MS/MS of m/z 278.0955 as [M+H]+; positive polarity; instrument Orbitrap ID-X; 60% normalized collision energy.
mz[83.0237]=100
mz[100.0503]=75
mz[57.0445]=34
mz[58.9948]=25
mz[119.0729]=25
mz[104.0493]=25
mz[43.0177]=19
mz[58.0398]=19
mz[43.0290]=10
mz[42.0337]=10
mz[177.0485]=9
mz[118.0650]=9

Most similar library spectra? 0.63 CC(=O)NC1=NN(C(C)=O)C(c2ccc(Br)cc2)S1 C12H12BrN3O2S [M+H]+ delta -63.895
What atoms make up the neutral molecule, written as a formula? C13H15N3O2S
Precursor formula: C13H16N3O2S+
Identify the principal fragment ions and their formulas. 100.0503 C3H6N3O+, 83.0237 C3H3N2O+, 57.0445 C2H5N2+
How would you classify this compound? Benzenoids / Benzene and substituted derivatives
Deduced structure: CC(=O)NC1=NN(C(C)=O)C(C)(c2ccccc2)S1
